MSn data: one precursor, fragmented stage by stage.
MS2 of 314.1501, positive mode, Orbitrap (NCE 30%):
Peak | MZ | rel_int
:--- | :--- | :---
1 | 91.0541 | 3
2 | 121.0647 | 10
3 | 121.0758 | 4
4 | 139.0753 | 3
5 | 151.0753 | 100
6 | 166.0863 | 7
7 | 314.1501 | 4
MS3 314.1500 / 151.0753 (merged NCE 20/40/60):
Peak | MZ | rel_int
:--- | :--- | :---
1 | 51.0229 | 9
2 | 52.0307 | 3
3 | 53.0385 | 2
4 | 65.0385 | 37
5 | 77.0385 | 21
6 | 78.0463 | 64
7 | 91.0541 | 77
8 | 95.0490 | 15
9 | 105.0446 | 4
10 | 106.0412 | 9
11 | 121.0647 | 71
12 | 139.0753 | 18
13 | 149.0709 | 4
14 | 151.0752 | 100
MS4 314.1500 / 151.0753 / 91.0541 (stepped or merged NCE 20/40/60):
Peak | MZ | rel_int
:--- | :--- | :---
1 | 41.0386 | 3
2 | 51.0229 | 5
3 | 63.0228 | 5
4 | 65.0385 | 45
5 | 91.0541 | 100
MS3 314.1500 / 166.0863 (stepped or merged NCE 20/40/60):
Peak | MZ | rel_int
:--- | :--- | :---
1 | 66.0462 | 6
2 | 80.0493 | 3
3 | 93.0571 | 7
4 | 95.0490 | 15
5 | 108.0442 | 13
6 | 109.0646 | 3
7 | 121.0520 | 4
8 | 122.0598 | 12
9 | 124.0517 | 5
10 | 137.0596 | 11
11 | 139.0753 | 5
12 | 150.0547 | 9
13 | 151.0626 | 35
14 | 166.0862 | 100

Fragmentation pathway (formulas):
C17H20N3O3+, minus C8H9N3O gives C9H11O2+, minus C2H4O2 gives C7H7+
C17H20N3O3+, minus C8H8N2O gives C9H12NO2+
Note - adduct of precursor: [M+H]+
Proposed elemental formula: C17H19N3O3
Which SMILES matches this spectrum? COc1ccc(CNC(=O)c2cc(C3CC3)ncn2)c(OC)c1
